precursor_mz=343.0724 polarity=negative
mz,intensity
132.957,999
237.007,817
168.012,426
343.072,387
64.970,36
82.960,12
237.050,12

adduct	[M-H]-
formula	C15H15F3N2O2S
smiles	c1(C(NS(=O)(=O)C(F)(F)F)C(N)c2ccccc2)ccccc1
instrument	Orbitrap ID-X
collision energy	20% (normalized)
